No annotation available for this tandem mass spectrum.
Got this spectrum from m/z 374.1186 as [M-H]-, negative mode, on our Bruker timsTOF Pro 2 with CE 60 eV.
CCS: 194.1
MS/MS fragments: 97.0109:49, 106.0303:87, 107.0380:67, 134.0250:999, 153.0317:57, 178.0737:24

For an [M-H]- ion, the uncharged species has mass 374.1186 + 1.0073 = 375.1259 Da.
formula_candidates=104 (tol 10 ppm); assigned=C18H21N3O4S; error=+1.6 ppm; rdbe=10
Major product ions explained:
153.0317 C6H5N2O3-, loss of C12H15NOS
134.0250 C7H4NO2-, loss of C11H16N2O2S
107.0380 C6H5NO-, loss of C12H15N2O3S
106.0303 C6H4NO-, loss of C12H16N2O3S
97.0109 C5H5S-, loss of C13H15N3O4
Structural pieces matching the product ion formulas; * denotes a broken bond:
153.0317 *C(=O)CN(C)C(=O)CNC(*)=O
134.0250 *Oc1ccc(NC(*)=O)cc1
107.0380 *Nc1ccc(O*)cc1
106.0303 *Nc1ccc(O*)cc1
What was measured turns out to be COc1ccc(NC(=O)CN(C)C(=O)CNC(=O)c2ccc(C)s2)cc1, i.e. C18H21N3O4S.
